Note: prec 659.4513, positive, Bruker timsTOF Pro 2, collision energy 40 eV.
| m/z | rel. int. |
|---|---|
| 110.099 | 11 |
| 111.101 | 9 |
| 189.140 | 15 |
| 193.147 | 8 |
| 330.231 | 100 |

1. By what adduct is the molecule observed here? [2M+H]+
2. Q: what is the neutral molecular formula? C18H27N5O
3. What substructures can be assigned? amide, secondary amine, tertiary amine, pyrrolidine, pyrimidine
4. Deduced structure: CN(Cc1ncccn1)C1CCN(C(=O)C2CCC(C3CC3)N2)C1
5. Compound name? 1-(5-cyclopropylpyrrolidine-2-carbonyl)-N-methyl-N-[(pyrimidin-2-yl)methyl]pyrrolidin-3-amine
